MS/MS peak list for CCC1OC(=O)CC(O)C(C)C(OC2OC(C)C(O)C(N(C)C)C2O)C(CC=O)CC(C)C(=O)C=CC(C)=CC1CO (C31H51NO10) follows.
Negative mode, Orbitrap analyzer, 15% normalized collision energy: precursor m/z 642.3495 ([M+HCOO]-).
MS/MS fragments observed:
Mass	I	Annotation
59.0133	0.38	C2H3O2-
116.0711	0.22	C5H10NO2-
269.1539	1.00
287.1646	0.49
297.1851	0.83
315.1958	0.29	C20H27O3-
538.3022	0.23	C28H44NO9-
566.3333	0.65	C30H48NO9-
